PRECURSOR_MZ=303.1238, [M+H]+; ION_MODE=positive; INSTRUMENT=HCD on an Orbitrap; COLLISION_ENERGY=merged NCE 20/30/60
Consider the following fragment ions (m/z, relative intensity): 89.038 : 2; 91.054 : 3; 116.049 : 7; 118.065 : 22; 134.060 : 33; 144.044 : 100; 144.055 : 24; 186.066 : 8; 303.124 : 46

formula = C18H14N4O
smiles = O=C(Nc1cn[nH]c1-c1ccccc1)c1ccc2[nH]ccc2c1
